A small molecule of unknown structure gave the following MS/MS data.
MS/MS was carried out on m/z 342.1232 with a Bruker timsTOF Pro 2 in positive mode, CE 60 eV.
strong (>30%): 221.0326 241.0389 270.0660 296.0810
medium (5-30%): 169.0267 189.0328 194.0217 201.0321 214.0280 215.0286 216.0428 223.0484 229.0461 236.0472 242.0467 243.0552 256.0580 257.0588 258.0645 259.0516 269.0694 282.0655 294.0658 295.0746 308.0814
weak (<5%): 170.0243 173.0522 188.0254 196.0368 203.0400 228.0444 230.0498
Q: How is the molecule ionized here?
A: [M+H]+
Q: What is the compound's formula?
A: C16H15F4N3O
Q: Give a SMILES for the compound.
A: OC1CCCN(c2ncc(-c3ccc(F)c(C(F)(F)F)c3)cn2)C1
Q: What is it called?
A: 1-{5-[4-fluoro-3-(trifluoromethyl)phenyl]pyrimidin-2-yl}piperidin-3-ol
